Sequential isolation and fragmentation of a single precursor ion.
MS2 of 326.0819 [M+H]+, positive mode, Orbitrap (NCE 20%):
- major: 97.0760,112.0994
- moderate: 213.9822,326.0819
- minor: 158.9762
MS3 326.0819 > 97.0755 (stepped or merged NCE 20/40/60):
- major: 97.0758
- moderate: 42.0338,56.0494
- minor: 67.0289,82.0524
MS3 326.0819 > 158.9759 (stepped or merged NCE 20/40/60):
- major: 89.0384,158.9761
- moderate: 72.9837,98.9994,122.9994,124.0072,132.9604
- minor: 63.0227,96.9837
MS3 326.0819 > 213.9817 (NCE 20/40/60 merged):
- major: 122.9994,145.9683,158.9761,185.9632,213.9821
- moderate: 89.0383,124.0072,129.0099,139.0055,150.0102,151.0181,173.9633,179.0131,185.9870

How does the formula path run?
C15H18Cl2N3O+ -(C10H9Cl2NO)-> C5H9N2+
C15H18Cl2N3O+ -(C8H13N3O)-> C7H5Cl2+
C15H18Cl2N3O+ -(C6H12N2)-> C9H6Cl2NO+
{"formula": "C15H17Cl2N3O", "smiles": "c1(C(C#N)N2N=C(C)CC2(C)C)ccc(Cl)c(Cl)c1OC"}
